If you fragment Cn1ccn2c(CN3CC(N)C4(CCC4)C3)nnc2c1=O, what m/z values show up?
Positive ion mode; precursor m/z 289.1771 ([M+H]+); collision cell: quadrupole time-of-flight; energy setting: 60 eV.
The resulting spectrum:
moz=77.0400 intensity=0.59 ion=C6H5+
moz=79.0555 intensity=0.63 ion=C6H7+
moz=81.0712 intensity=1.00 ion=C6H9+
moz=94.0664 intensity=0.93 ion=C6H8N+
moz=96.0821 intensity=0.53 ion=C6H10N+
moz=110.0974 intensity=0.95 ion=C7H12N+
moz=122.0973 intensity=0.79 ion=C8H12N+
moz=139.1239 intensity=0.87 ion=C8H15N2+
CCS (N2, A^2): 170.0
